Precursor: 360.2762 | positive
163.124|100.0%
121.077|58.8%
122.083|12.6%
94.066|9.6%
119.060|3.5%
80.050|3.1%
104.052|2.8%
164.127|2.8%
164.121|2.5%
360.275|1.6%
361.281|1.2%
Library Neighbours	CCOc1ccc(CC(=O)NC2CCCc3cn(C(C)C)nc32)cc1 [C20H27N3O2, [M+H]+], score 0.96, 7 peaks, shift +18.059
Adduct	[M+H]+
Neutral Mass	359.2685
Formula	C20H33N5O
Fragments	163.124 C10H15N2+, 121.077 C7H9N2+, 119.060 C7H7N2+, 94.066 C6H8N+, 80.050 C5H6N+
Smiles	CC(C(=O)NC1CC1)N1CCN(Cc2ccc(N(C)C(C)C)nc2)CC1
Name	N-cyclopropyl-2-[4-({6-[methyl(propan-2-yl)amino]pyridin-3-yl}methyl)piperazin-1-yl]propanamide
Instrument	Bruker timsTOF Pro 2
Collision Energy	20/40/60 eV combined
Ccs	254.1
